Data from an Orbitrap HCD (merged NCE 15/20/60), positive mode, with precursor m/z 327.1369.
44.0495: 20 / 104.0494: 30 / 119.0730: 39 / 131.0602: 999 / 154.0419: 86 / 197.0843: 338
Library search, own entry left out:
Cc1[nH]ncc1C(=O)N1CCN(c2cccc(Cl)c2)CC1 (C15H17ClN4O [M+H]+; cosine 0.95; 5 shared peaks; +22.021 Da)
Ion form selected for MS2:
[M+H]+
Which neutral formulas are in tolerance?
C18H19ClN4 (-0.6 ppm), C13H16F2N6O2 (-2.0 ppm), C15H25ClF2OS (+4.1 ppm); 27 CHNOPSFCl formulas within 5 ppm
Formula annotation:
C18H19ClN4
What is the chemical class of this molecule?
Diazinanes / Piperazines
In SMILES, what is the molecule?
Clc1ccc(N2CCN(Cc3c[nH]c4ncccc34)CC2)cc1
